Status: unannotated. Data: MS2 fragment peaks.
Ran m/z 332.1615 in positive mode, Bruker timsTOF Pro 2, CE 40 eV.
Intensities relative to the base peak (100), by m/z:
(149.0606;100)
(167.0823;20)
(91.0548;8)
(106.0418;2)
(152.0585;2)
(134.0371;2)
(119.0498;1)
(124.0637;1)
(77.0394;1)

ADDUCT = [M+H]+
NEUTRAL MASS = 331.1532
PRECURSOR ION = C17H22N3O4+
FRAGMENTS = 167.0823 C8H11N2O2+; 149.0606 C9H9O2+; 91.0548 C7H7+
FORMULA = C17H21N3O4
RDBE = 9
GROUPS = amide; methoxy; benzene ring; pyrimidine
SMILES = c1(C(=O)NC(C)(C)c2ncc(OC)c(=O)[nH]2)ccc(C)cc1OC
NAME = 2-methoxy-N-[2-(5-methoxy-6-oxo-1,6-dihydropyrimidin-2-yl)propan-2-yl]-4-methylbenzamide
